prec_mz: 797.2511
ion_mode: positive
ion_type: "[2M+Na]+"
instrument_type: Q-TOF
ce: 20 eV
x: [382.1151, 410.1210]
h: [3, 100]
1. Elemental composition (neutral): C19H16F3N5O
